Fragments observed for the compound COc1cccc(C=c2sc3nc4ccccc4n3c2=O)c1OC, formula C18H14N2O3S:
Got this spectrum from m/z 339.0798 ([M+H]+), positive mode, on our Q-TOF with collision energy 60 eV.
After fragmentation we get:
89.039   55; 91.055   92; 103.054   15;
117.034   33; 118.041   24; 119.051   93;
122.006   53; 147.045   39; 149.017   81;
150.024   66; 151.031   16; 175.039   100;
225.049   65; 235.087   18; 237.050   30;
253.044   71; 265.044   23; 281.039   20;
293.039   17; 295.055   21
